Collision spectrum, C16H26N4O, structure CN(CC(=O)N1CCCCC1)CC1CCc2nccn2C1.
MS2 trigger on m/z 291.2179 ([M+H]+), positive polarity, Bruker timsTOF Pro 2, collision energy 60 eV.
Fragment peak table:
large: m/z 98.0969 [C6H12N+]
medium: m/z 81.0454 [C4H5N2+] 84.0811 [C5H10N+] 119.0609 [C7H7N2+] 121.0764 [C7H9N2+] 133.0768 [C8H9N2+] 135.0923 [C8H11N2+]
small: m/z 70.0661 [C4H8N+] 82.0530 [C4H6N2+] 92.0503 [C6H6N+] 106.0651 [C7H8N+] 107.0606 [C6H7N2+] 120.0676 [C7H8N2+] 123.0925 [C7H11N2+]
Collision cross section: 170.8
